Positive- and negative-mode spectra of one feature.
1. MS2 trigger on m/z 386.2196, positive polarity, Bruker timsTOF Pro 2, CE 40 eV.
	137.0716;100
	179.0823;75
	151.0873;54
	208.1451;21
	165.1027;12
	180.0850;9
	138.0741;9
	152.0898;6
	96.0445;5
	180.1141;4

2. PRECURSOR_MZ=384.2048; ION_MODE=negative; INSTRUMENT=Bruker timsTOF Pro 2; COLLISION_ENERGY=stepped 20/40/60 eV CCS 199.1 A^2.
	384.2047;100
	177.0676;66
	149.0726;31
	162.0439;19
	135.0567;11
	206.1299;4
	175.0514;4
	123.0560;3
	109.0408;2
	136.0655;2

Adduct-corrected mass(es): 385.2123 from 386.2196 as [M+H]+, 385.2121 from 384.2048 as [M-H]-.
Formula: C20H27N5O3
Fragments: from the [M+H]+ precursor, 208.1451 C11H18N3O+; 179.0823 C9H11N2O2+; 165.1027 C9H13N2O+; 151.0873 C8H11N2O+; 137.0716 C7H9N2O+
Smiles: CCOc1cccc(N2CCN(C(=O)CCc3c(C)nc(C)[nH]c3=O)CC2)n1
Name: 5-{3-[4-(6-ethoxypyridin-2-yl)piperazin-1-yl]-3-oxopropyl}-2,6-dimethyl-3,4-dihydropyrimidin-4-one
